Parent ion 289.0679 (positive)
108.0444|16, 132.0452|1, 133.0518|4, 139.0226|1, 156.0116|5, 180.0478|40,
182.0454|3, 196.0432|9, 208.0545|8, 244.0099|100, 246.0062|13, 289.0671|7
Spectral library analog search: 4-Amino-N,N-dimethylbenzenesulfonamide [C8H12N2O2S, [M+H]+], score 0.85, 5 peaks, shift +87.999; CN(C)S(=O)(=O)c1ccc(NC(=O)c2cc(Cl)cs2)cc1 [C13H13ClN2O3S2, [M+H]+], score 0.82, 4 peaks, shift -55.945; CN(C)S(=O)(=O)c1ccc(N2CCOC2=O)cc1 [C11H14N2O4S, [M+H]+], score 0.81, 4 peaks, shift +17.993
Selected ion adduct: [M+H]+
Monoisotopic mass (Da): 288.0602
Which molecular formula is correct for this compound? C11H16N2O3S2
Major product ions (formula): 244.0099 C9H10NO3S2+; 180.0478 C9H10NOS+; 156.0116 C6H6NO2S+; 133.0518 C8H7NO+
Annotated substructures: amide, sulfonamide, thioether, benzene ring
Deduced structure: CSCC(=O)Nc1ccc(S(=O)(=O)N(C)C)cc1
Instrument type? Bruker timsTOF Pro 2
Which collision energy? 20 eV
Collision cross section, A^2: 167.9
